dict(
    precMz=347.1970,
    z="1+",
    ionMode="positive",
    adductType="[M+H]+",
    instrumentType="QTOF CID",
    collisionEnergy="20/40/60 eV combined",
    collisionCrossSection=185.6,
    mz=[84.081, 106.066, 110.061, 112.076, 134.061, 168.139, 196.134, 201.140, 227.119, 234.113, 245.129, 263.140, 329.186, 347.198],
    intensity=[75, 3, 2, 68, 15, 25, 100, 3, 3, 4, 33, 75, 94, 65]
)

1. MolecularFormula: C19H26N2O4
2. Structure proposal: CCC(C)C(=O)N1CCCC(C(=O)Nc2cc(C(=O)O)ccc2C)C1
